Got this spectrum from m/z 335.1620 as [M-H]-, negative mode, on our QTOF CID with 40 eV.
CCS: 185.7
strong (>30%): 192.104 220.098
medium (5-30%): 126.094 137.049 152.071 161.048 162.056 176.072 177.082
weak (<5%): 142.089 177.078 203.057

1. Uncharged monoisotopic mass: 336.1685
2. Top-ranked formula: C17H24N2O5
3. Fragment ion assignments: 220.098 C12H14NO3-, 192.104 C11H14NO2-, 162.056 C9H8NO2-, 152.071 C8H10NO2-, 137.049 C7H7NO2-
4. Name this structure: 2-{[1-(3,5-dimethoxyphenyl)-2-oxopyrrolidin-3-yl](propyl)amino}acetic acid
5. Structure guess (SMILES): CCCN(CC(=O)O)C1CCN(c2cc(OC)cc(OC)c2)C1=O
